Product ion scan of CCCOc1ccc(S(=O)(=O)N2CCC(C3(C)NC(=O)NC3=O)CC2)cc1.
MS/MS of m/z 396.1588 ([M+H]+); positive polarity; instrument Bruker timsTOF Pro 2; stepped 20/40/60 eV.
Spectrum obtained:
S [30-100%] | 199.043 [C9H11O3S+]	396.160 [C18H26N3O5S+]
M [5-30%] | 82.066 [C5H8N+]	91.055 [C7H7+]	93.034 [C6H5O+]	109.029 [C6H5O2+]	135.081 [C9H11O+]	156.996 [C6H5O3S+]	163.088 [C9H11N2O+]	180.114 [C9H14N3O+]	196.109 [C9H14N3O2+]
W [0-5%] | 79.055 [C6H7+]	121.041 [C6H5N2O+]	151.076 [C9H11O2+]
Collision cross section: 195.6
